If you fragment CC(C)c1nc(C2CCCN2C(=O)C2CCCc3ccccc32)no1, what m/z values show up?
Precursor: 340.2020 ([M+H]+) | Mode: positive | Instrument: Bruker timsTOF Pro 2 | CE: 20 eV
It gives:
DOMINANT (over 30%): 182.130 [C9H16N3O+] 340.202 [C20H26N3O2+] 131.086 [C10H11+]. INTERMEDIATE (5 to 30%): 70.066 [C4H8N+].
Collision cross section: 181.0
